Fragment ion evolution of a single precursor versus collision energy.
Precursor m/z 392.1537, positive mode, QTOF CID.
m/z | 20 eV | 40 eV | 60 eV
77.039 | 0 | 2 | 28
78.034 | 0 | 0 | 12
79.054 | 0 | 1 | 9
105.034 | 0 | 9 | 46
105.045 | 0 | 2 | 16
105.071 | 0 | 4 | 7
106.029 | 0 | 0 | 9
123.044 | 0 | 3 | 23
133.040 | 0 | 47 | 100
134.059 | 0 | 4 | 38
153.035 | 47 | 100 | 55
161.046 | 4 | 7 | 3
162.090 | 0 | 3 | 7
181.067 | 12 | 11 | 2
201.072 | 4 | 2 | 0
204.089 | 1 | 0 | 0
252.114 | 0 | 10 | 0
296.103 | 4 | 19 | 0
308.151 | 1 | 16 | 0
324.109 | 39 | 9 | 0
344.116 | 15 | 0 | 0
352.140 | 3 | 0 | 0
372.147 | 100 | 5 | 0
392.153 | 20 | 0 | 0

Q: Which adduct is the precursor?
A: [M+H]+
Q: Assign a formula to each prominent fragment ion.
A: 372.147 C18H19FN5O3+; 344.116 C16H15FN5O3+; 324.109 C16H14N5O3+; 308.151 C17H18N5O+; 105.034 C7H5O+; 77.039 C6H5+
Q: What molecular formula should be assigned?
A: C18H19F2N5O3
Q: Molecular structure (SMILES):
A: CCOc1cc(CN(C)C(=O)c2cnc3c(c2)nnn3C)ccc1OC(F)F
